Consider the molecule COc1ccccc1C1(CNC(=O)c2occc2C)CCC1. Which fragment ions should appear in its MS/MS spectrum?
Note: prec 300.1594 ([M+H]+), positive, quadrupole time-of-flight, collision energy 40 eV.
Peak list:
#1 77.0392 <28> C6H5+
#2 91.0547 <958> C7H7+
#3 93.0703 <149> C7H9+
#4 109.0290 <459> C6H5O2+
#5 121.0654 <1000> C8H9O+
#6 126.0555 <67> C6H8NO2+
#7 145.0652 <23> C10H9O+
#8 147.0806 <25> C10H11O+
#9 160.0883 <36> C11H12O+
#10 175.1126 <22> C12H15O+
